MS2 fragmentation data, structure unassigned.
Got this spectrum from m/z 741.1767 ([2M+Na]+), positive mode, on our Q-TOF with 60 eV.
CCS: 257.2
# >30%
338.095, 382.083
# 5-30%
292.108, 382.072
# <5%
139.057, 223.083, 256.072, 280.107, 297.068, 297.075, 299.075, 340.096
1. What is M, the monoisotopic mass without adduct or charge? 359.0940
2. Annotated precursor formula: C34H34N6NaO8S2+
3. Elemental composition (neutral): C17H17N3O4S
4. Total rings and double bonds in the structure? 11
5. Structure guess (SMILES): O=C(NCc1nc(C(=O)O)cs1)c1cccc(CN2CCCC2=O)c1
6. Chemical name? 2-[({3-[(2-oxopyrrolidin-1-yl)methyl]phenyl}formamido)methyl]-1,3-thiazole-4-carboxylic acid
